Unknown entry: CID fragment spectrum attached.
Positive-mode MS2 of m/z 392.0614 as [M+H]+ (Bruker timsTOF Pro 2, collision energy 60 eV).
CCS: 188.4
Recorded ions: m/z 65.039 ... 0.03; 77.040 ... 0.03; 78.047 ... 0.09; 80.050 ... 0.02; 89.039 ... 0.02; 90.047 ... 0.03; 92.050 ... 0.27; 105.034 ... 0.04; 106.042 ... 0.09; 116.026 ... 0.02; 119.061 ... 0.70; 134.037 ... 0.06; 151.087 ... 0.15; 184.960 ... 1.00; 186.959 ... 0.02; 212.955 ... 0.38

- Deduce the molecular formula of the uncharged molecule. C17H18BrN3O3
- Name: 3-bromo-4-{[2-(methoxymethyl)-5H,6H,7H,8H-pyrido[4,3-d]pyrimidin-6-yl]methyl}benzoic acid
- Output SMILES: COCc1ncc2c(n1)CCN(Cc1ccc(C(=O)O)cc1Br)C2
